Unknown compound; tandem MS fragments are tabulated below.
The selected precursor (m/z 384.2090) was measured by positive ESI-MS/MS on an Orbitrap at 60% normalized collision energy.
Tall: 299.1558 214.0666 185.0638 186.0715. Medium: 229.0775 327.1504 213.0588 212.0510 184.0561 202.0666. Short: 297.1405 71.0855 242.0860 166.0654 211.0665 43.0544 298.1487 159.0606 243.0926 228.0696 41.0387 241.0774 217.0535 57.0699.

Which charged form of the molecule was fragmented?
[M+H]+
Molecular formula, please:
C22H26FN3O2
Structure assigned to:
Losmapimod
Proposed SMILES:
Cc1c(F)cc(C(=O)NC2CC2)cc1-c1ccc(C(=O)NCC(C)(C)C)cn1
